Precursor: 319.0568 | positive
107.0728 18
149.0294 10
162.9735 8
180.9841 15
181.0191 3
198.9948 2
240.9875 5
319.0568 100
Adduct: [M+H]+
Candidate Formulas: C15H14N2O2S2 (-0.5 ppm), C12H12F2N2O4S (+3.0 ppm), C12H15FN2O3S2 (-4.1 ppm), C8H12ClN8O2P (-4.4 ppm); 47 CHNOPSFCl formulas within 5 ppm
Formula: C15H14N2O2S2
Fragments: 240.9875 C12H5N2S2+; 149.0294 C8H7NS+; 107.0728 C7H9N+
Smiles: Cc1nc2ccc(S(=O)(=O)Nc3ccccc3C)cc2s1
Name: 2-Methyl-N-(2-methylphenyl)-1,3-benzothiazole-6-sulfonamide
Instrument: Orbitrap ID-X
Collision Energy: 20% (normalized)
